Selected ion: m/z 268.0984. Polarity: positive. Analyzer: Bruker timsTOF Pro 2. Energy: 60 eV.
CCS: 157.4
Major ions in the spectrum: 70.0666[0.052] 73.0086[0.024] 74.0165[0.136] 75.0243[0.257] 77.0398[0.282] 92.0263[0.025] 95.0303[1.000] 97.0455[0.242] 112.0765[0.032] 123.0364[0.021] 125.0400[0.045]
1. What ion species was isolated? [M+H]+
2. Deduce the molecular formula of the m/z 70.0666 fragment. C4H8N+
3. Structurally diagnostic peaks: 70.0666 = pyrrolinium (proline/pyrrolidine immonium)
4. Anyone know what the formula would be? C13H14FNO4
5. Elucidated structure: O=C(O)C1CCCN1C(=O)COc1ccccc1F
